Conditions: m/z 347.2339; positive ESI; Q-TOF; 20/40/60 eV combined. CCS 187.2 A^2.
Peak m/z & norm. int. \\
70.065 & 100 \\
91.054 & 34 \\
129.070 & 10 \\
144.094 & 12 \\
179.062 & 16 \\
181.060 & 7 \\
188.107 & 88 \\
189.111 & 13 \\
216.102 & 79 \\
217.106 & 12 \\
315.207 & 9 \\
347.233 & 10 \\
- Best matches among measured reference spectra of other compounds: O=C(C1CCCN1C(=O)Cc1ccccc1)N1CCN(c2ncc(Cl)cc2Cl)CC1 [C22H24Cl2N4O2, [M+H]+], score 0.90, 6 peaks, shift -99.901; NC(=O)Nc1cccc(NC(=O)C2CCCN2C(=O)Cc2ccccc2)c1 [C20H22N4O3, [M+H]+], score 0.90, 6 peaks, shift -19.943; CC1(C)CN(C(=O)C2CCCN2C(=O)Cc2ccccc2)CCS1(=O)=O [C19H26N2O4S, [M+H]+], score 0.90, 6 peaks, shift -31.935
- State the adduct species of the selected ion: [M+H]+
- Mass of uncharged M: 346.2256
- So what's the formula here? C20H30N2O3
- Product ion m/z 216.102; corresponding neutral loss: C7H17NO
- Identify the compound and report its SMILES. CC(C)(C)C(CNC(=O)C1CCCN1C(=O)Cc1ccccc1)OC
